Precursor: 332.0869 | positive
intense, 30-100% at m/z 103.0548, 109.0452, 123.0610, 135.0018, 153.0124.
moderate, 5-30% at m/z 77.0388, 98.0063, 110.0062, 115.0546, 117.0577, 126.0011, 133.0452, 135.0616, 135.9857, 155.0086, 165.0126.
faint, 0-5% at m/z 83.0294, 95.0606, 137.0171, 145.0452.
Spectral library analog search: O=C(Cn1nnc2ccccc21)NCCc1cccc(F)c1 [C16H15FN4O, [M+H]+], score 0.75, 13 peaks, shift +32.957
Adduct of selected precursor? [M+H]+
What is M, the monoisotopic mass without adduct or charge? 331.0791
Formulas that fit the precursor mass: C16H14FN3O2S (+1.7 ppm), C9H16F6NO3P (+7.3 ppm), C14H13F4N3S (+9.0 ppm); 73 CHNOPSFCl formulas within 10 ppm
Molecular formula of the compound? C16H14FN3O2S
Give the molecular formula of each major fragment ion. 137.0171 C6H5N2S+; 135.9857 C6H2NOS+; 123.0610 C8H8F+; 117.0577 C8H7N+; 109.0452 C7H6F+; 103.0548 C8H7+; 77.0388 C6H5+
SMILES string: O=C(Cn1cnc2ccsc2c1=O)NCCc1ccc(F)cc1
Instrument: Bruker timsTOF Pro 2
Which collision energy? 60 eV
CCS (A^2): 167.0
